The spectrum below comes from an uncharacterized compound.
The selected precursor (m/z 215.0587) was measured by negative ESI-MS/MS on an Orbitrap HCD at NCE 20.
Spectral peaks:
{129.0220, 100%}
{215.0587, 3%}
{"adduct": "[M-H]-", "formula": "C9H13ClN2O2", "smiles": "O=C(O)C(C)Cn1nc(C)c(Cl)c1C"}
